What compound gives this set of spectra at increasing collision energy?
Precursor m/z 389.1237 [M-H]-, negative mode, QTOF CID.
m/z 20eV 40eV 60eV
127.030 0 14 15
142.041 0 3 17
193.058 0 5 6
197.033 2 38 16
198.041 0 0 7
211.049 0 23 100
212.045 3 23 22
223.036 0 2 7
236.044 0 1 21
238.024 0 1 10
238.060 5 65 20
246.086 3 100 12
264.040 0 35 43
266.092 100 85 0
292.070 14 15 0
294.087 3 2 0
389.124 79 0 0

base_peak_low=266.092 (C13H11F3N3-); base_peak_high=211.049 (C10H6F3N2-)
{"fragments": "292.070 C14H9F3N3O-, 266.092 C13H11F3N3-, 264.040 C12H5F3N3O-, 238.060 C11H7F3N3-, 236.044 C11H5F3N3-, 212.045 C9H5F3N3-, 211.049 C10H6F3N2-, 197.033 C9H4F3N2-", "formula": "C19H17F3N4O2", "smiles": "O=C(NCc1ccco1)C1CCCN1c1nc(C(F)(F)F)nc2ccccc12"}
